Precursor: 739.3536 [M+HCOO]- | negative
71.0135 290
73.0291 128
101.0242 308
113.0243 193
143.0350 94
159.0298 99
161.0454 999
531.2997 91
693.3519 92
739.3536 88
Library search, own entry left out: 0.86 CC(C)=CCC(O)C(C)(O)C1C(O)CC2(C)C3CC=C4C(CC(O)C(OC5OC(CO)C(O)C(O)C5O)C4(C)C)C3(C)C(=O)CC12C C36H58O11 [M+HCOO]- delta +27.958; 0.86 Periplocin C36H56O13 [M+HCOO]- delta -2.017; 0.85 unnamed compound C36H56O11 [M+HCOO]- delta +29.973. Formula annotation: C36H54O13. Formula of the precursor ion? C37H55O15-. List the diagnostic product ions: 113.0243 = hexuronic-acid or hexose ring fragment. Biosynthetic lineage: Terpenoids > Steroids > Cardenolides. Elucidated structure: COC1CC(OC2CCC3(C=O)C(CCC4C3CCC3(C)C(C5=CC(=O)OC5)CCC43O)C2)OC(C)C1OC1OC(CO)C(O)C(O)C1O. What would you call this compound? Boivinide c. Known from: Strophanthus boivinii. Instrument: Orbitrap ID-X. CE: NCE 20%.
